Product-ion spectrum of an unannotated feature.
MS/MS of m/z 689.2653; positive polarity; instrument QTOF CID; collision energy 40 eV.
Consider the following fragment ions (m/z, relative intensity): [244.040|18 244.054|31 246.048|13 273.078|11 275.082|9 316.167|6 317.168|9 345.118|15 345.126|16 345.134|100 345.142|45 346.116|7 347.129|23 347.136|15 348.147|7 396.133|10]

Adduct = [2M+H]+
Neutral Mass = 344.1292
Precursor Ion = C38H43Cl2N4O4+
Fragments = 244.054 C14H11ClNO+
Formula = C19H21ClN2O2
Rdbe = 10
Groups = amide, secondary amine, benzene ring, aryl chloride
Smiles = O=C(Nc1cccc(CNC2CCOCC2)c1)c1ccccc1Cl
